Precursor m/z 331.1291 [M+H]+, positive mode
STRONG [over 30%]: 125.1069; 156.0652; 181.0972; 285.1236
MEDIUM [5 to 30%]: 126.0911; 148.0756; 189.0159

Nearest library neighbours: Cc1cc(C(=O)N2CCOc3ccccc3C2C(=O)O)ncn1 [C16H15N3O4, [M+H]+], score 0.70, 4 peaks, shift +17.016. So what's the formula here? C17H18N2O5. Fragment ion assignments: 285.1236 C16H17N2O3+; 181.0972 C9H13N2O2+; 125.1069 C7H13N2+. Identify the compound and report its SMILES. CCCc1nc(C(=O)N2CCOc3ccccc3C2C(=O)O)co1. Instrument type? Orbitrap ID-X. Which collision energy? 30% (normalized).
